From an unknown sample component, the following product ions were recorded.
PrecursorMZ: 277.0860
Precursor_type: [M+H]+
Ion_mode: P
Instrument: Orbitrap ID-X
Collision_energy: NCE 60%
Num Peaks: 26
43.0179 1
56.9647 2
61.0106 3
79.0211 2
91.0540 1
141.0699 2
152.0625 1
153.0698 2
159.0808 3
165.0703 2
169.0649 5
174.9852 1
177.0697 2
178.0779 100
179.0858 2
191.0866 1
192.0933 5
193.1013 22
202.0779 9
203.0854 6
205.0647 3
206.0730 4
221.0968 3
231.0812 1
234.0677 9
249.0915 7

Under [M+H]+, neutral M equals 277.0860 - 1.0073 = 276.0787 Da.
At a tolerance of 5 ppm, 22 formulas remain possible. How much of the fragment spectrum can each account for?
C9H14FN4O3P -0.1 ppm, 96%
C18H12O3 +0.3 ppm, 95%
C7H17FN2O6S -1.5 ppm, 91%
C8H10F2N6O3 +1.7 ppm, 94%
C10H16N2O5S +2.6 ppm, 93%
Fragment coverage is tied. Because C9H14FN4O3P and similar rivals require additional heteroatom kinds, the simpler C18H12O3 is chosen (+0.3 ppm; RDBE 13).
Reading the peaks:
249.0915 C17H13O2+, loss of carbon monoxide (CO)
234.0677 C16H10O2+, loss of C2H3O
206.0730 C15H10O+, loss of C3H3O2
203.0854 C16H11+, loss of C2H2O3
202.0779 C16H10+, loss of C2H3O3
193.1013 C15H13+, loss of C3O3
192.0933 C15H12+, loss of C3HO3
178.0779 C14H10+, loss of C4H3O3
169.0649 C12H9O+, loss of C6H4O2
Candidate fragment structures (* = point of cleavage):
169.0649 *C(=O)c1c(*)ccc2c(C)cccc12
Result: Tanshinone I | C18H12O3 | Cc1coc2c1C(=O)C(=O)c1c-2ccc2c(C)cccc12
Isomeric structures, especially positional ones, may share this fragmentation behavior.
